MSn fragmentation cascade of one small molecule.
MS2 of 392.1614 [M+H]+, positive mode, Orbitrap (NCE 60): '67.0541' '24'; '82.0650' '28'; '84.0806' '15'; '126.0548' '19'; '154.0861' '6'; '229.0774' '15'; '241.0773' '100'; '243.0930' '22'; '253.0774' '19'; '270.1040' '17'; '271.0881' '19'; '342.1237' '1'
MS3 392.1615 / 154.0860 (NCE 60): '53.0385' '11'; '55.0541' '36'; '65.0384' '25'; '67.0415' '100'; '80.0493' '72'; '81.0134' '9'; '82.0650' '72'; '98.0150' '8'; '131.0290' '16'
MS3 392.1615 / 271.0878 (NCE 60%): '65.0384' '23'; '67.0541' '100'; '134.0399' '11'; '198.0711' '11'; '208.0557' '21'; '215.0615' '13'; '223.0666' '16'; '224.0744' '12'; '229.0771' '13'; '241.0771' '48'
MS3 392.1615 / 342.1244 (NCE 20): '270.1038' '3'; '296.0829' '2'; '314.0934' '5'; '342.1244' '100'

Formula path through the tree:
C19H23FN3O5+, minus C11H11FN2O3 gives C8H12NO2+
C19H23FN3O5+, minus C4H11NO3 gives C15H12FN2O2+
C19H23FN3O5+, minus CH6O2 gives C18H17FN3O3+
- Formula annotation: C19H22FN3O5
- Elucidated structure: CCOC(=O)N1CCC(Nc2c(C(=O)OC)c(=O)[nH]c3ccc(F)cc23)CC1
- Name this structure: METHYL 4-{[1-(ETHOXYCARBONYL)PIPERIDIN-4-YL]AMINO}-6-FLUORO-2-OXO-1,2-DIHYDROQUINOLINE-3-CARBOXYLATE
